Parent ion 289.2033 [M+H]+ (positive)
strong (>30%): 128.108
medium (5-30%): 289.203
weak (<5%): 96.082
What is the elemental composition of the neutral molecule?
C16H24N4O
What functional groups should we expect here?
methoxy; tertiary amine; benzene ring; pyrrolidine; pyrazole
What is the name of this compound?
[(1H-indazol-6-yl)methyl]({[(2S,4S)-4-methoxy-1-methylpyrrolidin-2-yl]methyl})methylamine
Structure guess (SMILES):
COC1CC(CN(C)Cc2ccc3cn[nH]c3c2)N(C)C1
Instrument:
Bruker timsTOF Pro 2
Which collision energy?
20 eV
Collision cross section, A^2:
166.1
